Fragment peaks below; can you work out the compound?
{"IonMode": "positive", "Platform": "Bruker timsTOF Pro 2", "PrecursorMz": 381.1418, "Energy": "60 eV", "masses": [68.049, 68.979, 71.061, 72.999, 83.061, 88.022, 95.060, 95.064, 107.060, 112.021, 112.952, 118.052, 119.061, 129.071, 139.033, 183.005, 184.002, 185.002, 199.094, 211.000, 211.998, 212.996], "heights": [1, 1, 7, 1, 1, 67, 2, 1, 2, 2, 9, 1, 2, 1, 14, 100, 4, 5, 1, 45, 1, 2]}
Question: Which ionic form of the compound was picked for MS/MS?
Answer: [M+H]+
Question: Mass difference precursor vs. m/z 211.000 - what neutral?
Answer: C9H18N2O
Question: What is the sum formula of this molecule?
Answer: C17H24N4O2S2
Question: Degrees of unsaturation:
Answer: 8
Question: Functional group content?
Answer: amide; lactam; thiophene; thiazole
Question: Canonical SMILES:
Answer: CN(C)c1nc2sc(C(=O)NC3CCC(=O)NC3C(C)(C)C)cc2s1
